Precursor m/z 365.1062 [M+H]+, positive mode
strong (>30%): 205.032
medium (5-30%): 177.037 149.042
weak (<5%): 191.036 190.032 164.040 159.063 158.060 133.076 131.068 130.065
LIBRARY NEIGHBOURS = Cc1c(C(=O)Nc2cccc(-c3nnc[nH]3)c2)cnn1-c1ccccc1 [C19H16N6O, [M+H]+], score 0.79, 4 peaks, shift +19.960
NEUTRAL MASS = 364.0994
FORMULA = C19H16N4O2S
FRAGMENTS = 205.032 C11H9O2S+, 177.037 C10H9OS+, 149.042 C9H9S+
SMILES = Cc1ccc(-n2nnnc2SCc2cc(=O)oc3cc(C)ccc23)cc1
INSTRUMENT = Orbitrap ID-X
COLLISION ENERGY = NCE 20
